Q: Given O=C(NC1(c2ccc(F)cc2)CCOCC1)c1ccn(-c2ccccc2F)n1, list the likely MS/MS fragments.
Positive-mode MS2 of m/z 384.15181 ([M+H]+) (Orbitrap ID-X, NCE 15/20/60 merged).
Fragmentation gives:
**above 30% of base peak** 206.07262 [C10H9FN3O+],207.05643
**5-30%** 109.04453 [C7H6F+],121.04452 [C8H6F+],134.03976 [C8H5FN+],149.07589 [C10H10F+],179.08677 [C11H12FO+],189.04600 [C10H6FN2O+]
